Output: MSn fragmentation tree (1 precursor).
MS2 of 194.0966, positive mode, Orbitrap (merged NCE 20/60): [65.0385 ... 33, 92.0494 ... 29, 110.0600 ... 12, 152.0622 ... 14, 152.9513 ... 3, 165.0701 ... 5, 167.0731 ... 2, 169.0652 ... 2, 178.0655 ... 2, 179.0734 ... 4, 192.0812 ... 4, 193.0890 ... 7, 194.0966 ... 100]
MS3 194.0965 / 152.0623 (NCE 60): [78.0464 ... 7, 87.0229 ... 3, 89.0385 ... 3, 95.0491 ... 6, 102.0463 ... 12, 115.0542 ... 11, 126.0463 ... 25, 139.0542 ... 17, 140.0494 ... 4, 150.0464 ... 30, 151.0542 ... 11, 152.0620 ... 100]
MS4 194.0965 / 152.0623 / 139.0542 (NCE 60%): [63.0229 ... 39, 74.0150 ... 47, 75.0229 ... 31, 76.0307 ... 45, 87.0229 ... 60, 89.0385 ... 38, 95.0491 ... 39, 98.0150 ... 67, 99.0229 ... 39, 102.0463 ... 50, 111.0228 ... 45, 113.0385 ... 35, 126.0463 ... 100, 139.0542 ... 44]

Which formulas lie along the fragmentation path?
C14H12N+, minus C2H4N gives C12H8+, minus CH gives C11H7+
- Which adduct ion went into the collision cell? [M+H]+
- Anyone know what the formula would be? C14H11N
- Molecule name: MPEP
- Top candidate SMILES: Cc1cccc(C#Cc2ccccc2)n1
